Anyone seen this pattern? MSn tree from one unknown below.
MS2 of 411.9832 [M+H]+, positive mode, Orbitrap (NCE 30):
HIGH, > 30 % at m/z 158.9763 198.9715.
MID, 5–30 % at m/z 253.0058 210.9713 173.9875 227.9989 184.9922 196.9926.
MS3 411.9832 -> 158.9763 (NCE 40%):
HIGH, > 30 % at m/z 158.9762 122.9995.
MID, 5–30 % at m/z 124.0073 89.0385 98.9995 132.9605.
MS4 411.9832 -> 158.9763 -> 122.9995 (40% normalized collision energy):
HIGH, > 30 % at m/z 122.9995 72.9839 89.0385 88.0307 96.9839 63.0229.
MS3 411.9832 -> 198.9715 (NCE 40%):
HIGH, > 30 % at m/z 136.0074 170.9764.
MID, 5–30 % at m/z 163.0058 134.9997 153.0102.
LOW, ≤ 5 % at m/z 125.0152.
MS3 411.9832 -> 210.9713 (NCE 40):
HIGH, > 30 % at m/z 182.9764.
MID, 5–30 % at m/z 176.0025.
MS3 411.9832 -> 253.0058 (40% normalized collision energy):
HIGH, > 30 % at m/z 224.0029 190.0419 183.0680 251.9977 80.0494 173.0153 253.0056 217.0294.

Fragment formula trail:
C19H14Cl4NO+ -(C10H9Cl2N)-> C9H5Cl2O+
C19H14Cl4NO+ -(C9H9Cl2N)-> C10H5Cl2O+
C19H14Cl4NO+ -(C7H5Cl2)-> C12H9Cl2NO+
FORMULA	C19H13Cl4NO
SMILES	O=C1C(=Cc2ccc(Cl)c(Cl)c2)CNCC1=Cc1ccc(Cl)c(Cl)c1
